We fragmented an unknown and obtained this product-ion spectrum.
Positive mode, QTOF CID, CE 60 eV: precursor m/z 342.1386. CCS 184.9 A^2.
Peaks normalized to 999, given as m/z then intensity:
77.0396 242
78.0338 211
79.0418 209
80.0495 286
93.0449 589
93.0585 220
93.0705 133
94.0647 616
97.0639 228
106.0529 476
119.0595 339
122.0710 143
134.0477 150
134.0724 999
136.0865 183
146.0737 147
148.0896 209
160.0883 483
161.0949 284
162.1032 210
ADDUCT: [M+H]+
NEUTRAL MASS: 341.1310
DIAGNOSTIC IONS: 77.0396 = phenyl
FORMULA: C17H19N5OS
GROUPS: methoxy; thioether; benzene ring; imidazole
SMILES: c1(SCc2nnc(C3CC3)n2C2CC2)nc2ccc(OC)cc2[nH]1
